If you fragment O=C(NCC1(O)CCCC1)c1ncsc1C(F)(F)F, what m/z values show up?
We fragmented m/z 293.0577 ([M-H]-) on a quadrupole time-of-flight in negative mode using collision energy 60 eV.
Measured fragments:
LARGE (over 30%) at m/z 124.968 151.979 [C4HF3NS-] 81.976 [C3NS-] 88.000.
SMALL (up to 5%) at m/z 106.999.
